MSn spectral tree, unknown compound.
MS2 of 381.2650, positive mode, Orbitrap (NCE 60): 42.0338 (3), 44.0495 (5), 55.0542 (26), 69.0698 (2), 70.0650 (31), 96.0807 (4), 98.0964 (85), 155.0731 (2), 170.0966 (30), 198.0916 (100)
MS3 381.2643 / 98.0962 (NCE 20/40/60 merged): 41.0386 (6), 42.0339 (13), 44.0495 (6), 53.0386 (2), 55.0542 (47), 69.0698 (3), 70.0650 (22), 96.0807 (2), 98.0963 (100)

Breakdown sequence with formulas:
C23H33N4O+, minus C17H21N3O gives C6H12N+
{"adduct": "[M+H]+", "formula": "C23H32N4O", "smiles": "Cc1ccc(-c2cc(C(=O)N3CCN(C4CCN(C)CC4)CC3)n(C)c2)cc1", "name": "1-[1-METHYL-4-(4-METHYLPHENYL)-1H-PYRROLE-2-CARBONYL]-4-(1-METHYLPIPERIDIN-4-YL)PIPERAZINE"}
